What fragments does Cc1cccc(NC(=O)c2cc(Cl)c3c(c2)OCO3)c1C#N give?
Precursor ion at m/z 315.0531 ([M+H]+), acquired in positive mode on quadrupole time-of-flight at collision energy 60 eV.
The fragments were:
# Abundant [> 30 %]
98.9999	154.9901
# Less abundant [5–30 %]
182.9845	104.0497	72.9842	89.0388
